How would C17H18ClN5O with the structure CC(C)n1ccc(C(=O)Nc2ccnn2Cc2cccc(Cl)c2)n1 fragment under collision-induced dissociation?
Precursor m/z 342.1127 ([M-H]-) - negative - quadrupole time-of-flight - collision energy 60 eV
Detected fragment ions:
+ [0-5%]	65.014 [C3HN2-]	93.046 [C5H5N2-]	120.021 [C5H2N3O-]	135.031	173.083	219.034 [C11H8ClN2O-]	232.036
++ [5-30%]	81.033	107.013	175.048	202.075
+++ [30-100%]	67.030 [C3H3N2-]	82.066	108.020 [C4H2N3O-]
CCS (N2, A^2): 182.5
